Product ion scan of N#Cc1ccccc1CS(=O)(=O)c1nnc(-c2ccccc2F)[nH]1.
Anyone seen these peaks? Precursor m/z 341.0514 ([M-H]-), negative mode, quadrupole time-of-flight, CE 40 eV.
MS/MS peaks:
66.0105 878
95.0345 84
113.0147 51
113.0256 145
140.0237 180
141.0336 187
156.0556 182
161.0395 999
165.0036 96
177.0327 257
178.0410 146
193.0109 648
210.0165 341
210.0298 87
225.0024 371
341.0519 113
